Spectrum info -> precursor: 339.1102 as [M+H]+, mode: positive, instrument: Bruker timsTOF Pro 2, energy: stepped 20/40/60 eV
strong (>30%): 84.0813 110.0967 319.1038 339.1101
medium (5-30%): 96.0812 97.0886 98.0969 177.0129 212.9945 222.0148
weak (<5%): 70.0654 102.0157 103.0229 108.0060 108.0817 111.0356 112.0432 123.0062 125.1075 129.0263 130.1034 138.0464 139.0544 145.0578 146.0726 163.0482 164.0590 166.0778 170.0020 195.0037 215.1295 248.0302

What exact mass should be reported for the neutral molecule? 338.1024. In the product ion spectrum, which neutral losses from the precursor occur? FH (hydrogen fluoride) to 319.1038. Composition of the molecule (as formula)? C12H17F3N4O2S. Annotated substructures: tertiary amine; sulfonamide; pyrrolidine; pyrazole; trifluoromethyl. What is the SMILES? Cn1ncc(C(F)(F)F)c1S(=O)(=O)N1CC(N2CCCC2)C1.
